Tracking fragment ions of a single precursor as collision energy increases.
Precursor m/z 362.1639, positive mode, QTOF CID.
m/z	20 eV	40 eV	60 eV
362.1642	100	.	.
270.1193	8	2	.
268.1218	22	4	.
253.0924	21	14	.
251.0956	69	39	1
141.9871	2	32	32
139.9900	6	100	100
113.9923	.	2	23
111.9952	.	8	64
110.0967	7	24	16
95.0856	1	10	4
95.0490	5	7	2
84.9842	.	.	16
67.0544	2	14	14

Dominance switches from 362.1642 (C19H25ClN3O2+) to 139.9900 (C6H3ClNO+) across the collision energy range.
1. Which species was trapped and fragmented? [M+H]+
2. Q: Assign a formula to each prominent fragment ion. 268.1218 C13H19ClN3O+; 251.0956 C13H16ClN2O+; 139.9900 C6H3ClNO+; 111.9952 C5H3ClN+; 110.0967 C7H12N+; 95.0856 C7H11+; 67.0544 C5H7+
3. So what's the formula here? C19H24ClN3O2
4. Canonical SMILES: O=C(NC1CCCCCN(C(=O)c2ccncc2Cl)C1)C1CC12CC2
